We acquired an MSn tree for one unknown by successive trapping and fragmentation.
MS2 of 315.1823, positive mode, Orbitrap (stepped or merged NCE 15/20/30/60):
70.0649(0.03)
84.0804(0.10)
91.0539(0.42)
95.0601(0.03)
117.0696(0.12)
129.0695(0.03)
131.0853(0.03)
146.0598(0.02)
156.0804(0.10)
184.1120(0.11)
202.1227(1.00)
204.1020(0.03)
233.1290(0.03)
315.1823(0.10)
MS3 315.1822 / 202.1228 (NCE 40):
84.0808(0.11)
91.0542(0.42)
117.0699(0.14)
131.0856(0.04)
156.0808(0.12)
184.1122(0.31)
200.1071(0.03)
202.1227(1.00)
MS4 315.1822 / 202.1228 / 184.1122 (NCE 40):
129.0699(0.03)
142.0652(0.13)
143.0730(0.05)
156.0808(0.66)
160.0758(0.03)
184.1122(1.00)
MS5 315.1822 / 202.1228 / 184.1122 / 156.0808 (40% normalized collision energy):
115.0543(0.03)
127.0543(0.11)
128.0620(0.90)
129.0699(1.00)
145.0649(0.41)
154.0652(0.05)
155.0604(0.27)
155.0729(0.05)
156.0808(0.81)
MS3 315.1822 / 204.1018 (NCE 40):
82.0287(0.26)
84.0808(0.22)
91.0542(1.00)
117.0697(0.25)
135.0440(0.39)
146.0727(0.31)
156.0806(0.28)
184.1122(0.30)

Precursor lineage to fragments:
C17H23N4O2+, minus C4H7N3O gives C13H16NO+, minus H2O gives C13H14N+, minus C2H4 gives C11H10N+
1. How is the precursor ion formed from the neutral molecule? [M+H]+
2. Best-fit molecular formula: C17H22N4O2
3. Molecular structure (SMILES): C(=O)(NCc1nc(C)no1)N1CCCCC1Cc1ccccc1
